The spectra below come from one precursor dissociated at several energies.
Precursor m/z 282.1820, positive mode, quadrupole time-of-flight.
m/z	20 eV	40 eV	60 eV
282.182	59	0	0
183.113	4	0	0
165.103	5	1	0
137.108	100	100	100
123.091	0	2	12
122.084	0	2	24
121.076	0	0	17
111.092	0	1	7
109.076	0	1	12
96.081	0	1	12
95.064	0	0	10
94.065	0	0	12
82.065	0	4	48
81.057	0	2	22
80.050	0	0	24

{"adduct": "[M+H]+", "fragments": "137.108 C8H13N2+; 123.091 C7H11N2+; 122.084 C7H10N2+; 121.076 C7H9N2+; 109.076 C6H9N2+; 96.081 C6H10N+; 94.065 C6H8N+; 82.065 C5H8N+", "formula": "C14H23N3O3", "smiles": "Cc1nn(C)c(C)c1C(C)C(=O)NCC(C)CC(=O)O"}
